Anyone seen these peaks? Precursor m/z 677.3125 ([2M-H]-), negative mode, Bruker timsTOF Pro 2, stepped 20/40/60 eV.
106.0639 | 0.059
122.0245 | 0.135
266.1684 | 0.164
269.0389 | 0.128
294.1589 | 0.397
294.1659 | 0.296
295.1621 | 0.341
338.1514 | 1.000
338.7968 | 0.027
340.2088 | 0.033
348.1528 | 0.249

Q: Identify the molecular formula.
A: C19H21N3O3
Q: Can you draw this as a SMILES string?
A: CN(c1ccccc1)C1CCN(C(=O)c2ccnc(C(=O)O)c2)CC1
